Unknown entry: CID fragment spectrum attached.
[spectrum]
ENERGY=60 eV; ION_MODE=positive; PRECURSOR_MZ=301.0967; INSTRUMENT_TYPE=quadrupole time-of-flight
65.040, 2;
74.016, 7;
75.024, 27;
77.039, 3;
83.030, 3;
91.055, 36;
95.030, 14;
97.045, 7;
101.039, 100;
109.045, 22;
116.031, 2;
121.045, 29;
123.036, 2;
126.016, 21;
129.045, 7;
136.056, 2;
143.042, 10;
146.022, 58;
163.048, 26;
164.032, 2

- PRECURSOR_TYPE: [M+H]+
- Formula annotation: C14H12F4N2O
- Output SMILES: OCC(Nc1ccc(C(F)(F)F)cn1)c1cccc(F)c1
